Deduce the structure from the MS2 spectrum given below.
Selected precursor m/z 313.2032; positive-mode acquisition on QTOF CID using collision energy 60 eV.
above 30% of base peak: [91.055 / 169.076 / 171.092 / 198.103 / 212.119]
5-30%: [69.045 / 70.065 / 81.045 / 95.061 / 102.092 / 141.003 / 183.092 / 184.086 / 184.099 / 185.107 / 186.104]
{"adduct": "[M+H]+", "formula": "C18H24N4O", "smiles": "OCCN1CCCN(c2ccnc(Cc3ccccc3)n2)CC1"}
